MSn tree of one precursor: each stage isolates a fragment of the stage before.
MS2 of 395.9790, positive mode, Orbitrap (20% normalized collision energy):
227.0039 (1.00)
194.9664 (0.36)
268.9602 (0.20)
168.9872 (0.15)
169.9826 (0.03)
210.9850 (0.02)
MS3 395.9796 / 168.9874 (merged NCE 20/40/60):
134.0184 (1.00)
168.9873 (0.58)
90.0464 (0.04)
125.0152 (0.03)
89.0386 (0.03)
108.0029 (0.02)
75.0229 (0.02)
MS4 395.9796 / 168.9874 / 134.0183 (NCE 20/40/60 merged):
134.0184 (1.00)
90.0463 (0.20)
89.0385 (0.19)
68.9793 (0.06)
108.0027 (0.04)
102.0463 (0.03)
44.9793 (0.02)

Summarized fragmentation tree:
C16H12Cl2N3OS2+, minus C8H6ClN3OS gives C8H6ClS+, minus Cl gives C8H6S+
- How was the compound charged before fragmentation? [M+H]+
- Neutral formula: C16H11Cl2N3OS2
- What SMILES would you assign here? O=C(NNC(=S)Nc1ccc(Cl)cc1)c1sc2ccccc2c1Cl
